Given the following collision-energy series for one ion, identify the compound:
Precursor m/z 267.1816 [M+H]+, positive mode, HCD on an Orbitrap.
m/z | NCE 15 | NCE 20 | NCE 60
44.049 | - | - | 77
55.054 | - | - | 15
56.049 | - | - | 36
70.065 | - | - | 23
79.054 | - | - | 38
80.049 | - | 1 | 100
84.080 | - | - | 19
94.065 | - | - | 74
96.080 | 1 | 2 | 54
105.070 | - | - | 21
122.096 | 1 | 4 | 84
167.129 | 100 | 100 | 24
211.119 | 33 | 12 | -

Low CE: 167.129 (C8H15N4+) most intense. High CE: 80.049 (C5H6N+) most intense.
Q: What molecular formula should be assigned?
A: C13H22N4O2
Q: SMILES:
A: CC(C)(C)OC(=O)N1CCCCC(c2cn[nH]n2)C1
